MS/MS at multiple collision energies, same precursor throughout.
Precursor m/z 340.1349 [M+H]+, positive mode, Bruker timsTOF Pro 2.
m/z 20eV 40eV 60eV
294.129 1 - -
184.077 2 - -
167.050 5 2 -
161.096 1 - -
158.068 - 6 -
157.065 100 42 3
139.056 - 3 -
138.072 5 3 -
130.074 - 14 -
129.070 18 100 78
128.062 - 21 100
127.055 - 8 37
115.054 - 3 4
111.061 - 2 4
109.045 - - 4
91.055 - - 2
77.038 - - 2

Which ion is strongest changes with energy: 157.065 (C11H9O+) at the low end, 128.062 (C10H8+) at the high end.
{"fragments": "157.065 C11H9O+; 129.070 C10H9+; 128.062 C10H8+; 127.055 C10H7+", "formula": "C20H18FNO3", "smiles": "Cc1cc(C(NC(=O)C2C3Cc4ccccc4C32)C(=O)O)ccc1F"}
